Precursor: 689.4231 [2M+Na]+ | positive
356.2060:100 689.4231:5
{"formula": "C17H27N5O2", "fragments": "356.2060 C17H27N5NaO2+", "rdbe": "7", "instrument": "Bruker timsTOF Pro 2", "collision_energy": "stepped 20/40/60 eV", "ccs": "281.5"}
